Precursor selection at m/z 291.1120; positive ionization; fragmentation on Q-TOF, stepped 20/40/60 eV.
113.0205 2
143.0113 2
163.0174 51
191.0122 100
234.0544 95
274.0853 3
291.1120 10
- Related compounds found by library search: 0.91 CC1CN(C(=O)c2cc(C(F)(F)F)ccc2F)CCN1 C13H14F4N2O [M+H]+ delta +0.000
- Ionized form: [M+H]+
- Formula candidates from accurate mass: C13H14F4N2O (+1.7 ppm), C11H19F4O2P (-4.0 ppm), C10H21ClF2N2OS (+5.5 ppm), C16H13F3N2 (+5.7 ppm), C12H20Cl2N4 (-6.1 ppm); 38 CHNOPSFCl formulas within 10 ppm
- Empirical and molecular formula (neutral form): C13H14F4N2O
- Major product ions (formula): 234.0544 C10H8F4NO+, 191.0122 C8H3F4O+
- Write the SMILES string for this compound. O=C(NCCNC1CC1)c1cccc(C(F)(F)F)c1F
